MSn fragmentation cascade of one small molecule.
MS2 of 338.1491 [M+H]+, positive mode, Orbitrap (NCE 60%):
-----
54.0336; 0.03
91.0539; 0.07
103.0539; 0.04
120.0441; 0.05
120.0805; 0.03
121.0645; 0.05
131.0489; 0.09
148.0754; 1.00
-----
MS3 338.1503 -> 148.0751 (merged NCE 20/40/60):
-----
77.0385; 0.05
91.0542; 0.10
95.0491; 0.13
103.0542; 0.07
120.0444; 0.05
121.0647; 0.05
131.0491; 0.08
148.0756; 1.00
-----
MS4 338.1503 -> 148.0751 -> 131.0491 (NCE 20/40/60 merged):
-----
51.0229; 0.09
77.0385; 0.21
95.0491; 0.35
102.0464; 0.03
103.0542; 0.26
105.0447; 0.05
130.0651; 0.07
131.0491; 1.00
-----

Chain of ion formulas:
C19H20N3O3+ -(C10H10N2O2)-> C9H10NO+ -(H3N)-> C9H7O+
{"formula": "C19H19N3O3", "smiles": "COc1cc(-c2noc(C3NCCOc4ccccc43)n2)ccc1C"}
